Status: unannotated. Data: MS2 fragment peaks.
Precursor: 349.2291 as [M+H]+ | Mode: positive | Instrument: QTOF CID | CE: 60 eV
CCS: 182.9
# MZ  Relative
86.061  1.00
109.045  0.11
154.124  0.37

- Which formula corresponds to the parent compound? C20H29FN2O2
- Can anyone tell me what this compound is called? 4-cyclopentyl-N-[2-(3-fluorophenyl)-2-methylpropyl]morpholine-3-carboxamide
- Structure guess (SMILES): C1COCC(C(=O)NCC(C)(C)c2cccc(F)c2)N1C1CCCC1
